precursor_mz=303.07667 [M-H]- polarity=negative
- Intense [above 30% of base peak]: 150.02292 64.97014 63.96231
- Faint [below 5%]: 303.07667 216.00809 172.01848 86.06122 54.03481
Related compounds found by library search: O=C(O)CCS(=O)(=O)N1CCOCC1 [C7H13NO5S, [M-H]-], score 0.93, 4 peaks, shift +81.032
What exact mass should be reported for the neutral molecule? 304.0841
Suggest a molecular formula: C10H16N4O5S
SMILES: Cn1nccc1C(NS(=O)(=O)N1CCOCC1)C(=O)O
Which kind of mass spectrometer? Orbitrap ID-X, MSn scans merged into one pseudo-MS2
Collision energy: merged NCE 15/20/40/60
